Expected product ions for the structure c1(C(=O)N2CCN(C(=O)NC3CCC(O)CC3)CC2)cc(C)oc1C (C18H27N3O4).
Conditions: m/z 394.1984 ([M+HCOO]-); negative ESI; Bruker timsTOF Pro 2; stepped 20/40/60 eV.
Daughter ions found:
strong (>30%): 207.1135 348.1900
medium (5-30%): 93.0344 138.0547 348.1787
weak (<5%): 192.0904
